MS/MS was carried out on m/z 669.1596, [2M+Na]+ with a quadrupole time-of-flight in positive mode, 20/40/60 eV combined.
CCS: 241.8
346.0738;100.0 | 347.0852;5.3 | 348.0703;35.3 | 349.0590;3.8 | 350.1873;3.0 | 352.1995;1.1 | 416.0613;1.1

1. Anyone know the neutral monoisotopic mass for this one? 323.0837
2. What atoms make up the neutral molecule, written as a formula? C15H15ClFN3O2
3. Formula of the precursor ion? C30H30Cl2F2N6NaO4+
